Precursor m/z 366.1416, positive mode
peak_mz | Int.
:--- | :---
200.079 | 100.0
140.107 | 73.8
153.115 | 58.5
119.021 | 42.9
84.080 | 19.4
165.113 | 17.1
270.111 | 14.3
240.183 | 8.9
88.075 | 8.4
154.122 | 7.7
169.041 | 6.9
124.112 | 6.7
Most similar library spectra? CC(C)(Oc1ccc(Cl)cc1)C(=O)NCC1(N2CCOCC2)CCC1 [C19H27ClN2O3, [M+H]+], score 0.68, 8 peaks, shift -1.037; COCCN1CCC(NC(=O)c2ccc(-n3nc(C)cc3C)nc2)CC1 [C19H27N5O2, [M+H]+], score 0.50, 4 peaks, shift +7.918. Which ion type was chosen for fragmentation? [M+Na]+. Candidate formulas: C18H21N3O4 (-2.4 ppm), C9H20F3N9S (+2.7 ppm), C11H26FN5O2S2 (+3.5 ppm), C11H21N9O2S (-4.4 ppm); 24 CHNOPSFCl formulas within 5 ppm. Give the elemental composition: C18H21N3O4. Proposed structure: C1CCN(C(=O)COc2ccccc2OC)CC1Oc1ncccn1. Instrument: Orbitrap ID-X. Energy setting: NCE 45.
